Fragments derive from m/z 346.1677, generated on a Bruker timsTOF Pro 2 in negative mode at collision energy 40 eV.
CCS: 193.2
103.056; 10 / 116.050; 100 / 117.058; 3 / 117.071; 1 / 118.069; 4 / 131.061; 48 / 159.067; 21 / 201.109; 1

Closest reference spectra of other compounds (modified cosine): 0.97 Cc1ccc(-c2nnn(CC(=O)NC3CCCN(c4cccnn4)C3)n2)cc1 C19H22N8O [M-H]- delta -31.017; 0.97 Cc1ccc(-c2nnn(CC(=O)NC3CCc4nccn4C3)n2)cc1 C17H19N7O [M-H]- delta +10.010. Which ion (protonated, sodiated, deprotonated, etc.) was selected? [M-H]-. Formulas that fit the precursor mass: C14H26ClF4N3 (-0.5 ppm), C20H21N5O (+1.1 ppm), C15H21F4N5 (+4.8 ppm), C9H23F2N7O5 (+6.1 ppm), C11H24F3N5O4 (-8.8 ppm); 41 CHNOPSFCl formulas within 10 ppm. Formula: C20H21N5O. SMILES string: Cc1ccc(-c2nnn(CC(=O)NCC3(c4ccccc4)CC3)n2)cc1.
